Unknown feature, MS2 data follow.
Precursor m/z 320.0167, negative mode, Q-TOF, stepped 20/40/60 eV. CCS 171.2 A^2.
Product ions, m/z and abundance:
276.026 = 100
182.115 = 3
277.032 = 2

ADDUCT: [M-H]-
FORMULA: C12H13ClFNO4S
SMILES: N1(S(=O)(=O)c2cc(F)ccc2Cl)CCCC1CC(=O)O
